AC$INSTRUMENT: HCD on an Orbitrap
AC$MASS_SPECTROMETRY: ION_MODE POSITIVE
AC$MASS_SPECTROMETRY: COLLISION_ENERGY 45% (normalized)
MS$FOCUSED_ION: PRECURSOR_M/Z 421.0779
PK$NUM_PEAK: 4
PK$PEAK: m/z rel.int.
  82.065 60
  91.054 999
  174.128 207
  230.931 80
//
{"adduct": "[M+H]+", "formula": "C19H21IN2O", "class": "Benzylpiperidines", "smiles": "C1CN(Cc2ccccc2)CCC1NC(=O)c1ccc(I)cc1", "name": "4-IBP"}
